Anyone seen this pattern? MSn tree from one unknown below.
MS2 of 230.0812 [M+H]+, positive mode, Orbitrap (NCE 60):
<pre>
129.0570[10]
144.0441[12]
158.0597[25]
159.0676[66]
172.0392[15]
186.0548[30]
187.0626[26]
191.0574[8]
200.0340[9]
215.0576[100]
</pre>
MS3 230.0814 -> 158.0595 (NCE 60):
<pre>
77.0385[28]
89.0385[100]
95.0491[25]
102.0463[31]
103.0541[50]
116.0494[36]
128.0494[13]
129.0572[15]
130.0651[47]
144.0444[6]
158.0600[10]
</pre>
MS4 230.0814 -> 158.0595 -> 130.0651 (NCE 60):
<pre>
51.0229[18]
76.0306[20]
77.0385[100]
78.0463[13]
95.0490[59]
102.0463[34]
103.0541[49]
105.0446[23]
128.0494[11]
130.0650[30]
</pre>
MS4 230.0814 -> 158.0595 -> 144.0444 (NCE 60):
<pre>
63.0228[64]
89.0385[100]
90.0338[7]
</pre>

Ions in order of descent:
C13H12NO3+ -(C3H4O2)-> C10H8NO+ -(CO)-> C9H8N+
C13H12NO3+ -(C3H4O2)-> C10H8NO+ -(CH2)-> C9H6NO+
formula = C13H11NO3
smiles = o1ccc2c(OC)c3ccc(OC)cc3nc12
name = Evolitrine
